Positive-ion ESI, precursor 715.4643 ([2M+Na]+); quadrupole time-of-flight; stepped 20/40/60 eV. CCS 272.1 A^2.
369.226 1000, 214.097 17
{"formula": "C19H30N4O2", "fragments": "369.226 C19H30N4NaO2+", "smiles": "O=C(NCc1ccn(C2CCCC2)n1)N1CCC(C2CCCO2)CC1"}
